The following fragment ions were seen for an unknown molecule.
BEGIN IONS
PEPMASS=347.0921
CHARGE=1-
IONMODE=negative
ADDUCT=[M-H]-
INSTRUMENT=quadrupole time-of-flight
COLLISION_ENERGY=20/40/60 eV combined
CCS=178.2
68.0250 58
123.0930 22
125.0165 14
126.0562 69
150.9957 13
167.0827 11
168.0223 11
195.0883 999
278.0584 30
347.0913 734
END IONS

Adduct [M-H]- -> M = 347.0921 + 1.0073 = 348.0994 Da
Accurate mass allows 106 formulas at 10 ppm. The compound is C16H17ClN4O3 (+1.3 ppm, 10 rings plus double bonds).
Peak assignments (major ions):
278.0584 C14H13ClNO3-, loss of C2H3N3
195.0883 C8H11N4O2-, loss of C8H5ClO
126.0562 C6H8NO2-, loss of C10H8ClN3O
68.0250 C2H2N3-, loss of C14H14ClNO3
Structural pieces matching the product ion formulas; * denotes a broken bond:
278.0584 *C1CC(C(=O)O)CC1NC(=O)Cc1ccc(Cl)cc1
195.0883 *NC1CC(C(=O)O)CC1n1ccnn1
126.0562 *NC1CC(C(=O)O)CC1*
68.0250 *n1ccnn1
Spectrum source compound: O=C(Cc1ccc(Cl)cc1)NC1CC(C(=O)O)CC1n1ccnn1, C16H17ClN4O3.
